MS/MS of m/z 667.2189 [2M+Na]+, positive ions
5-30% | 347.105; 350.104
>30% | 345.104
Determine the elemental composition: C16H19FN2O2S. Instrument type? Bruker timsTOF Pro 2. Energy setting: 40 eV. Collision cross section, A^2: 241.9.
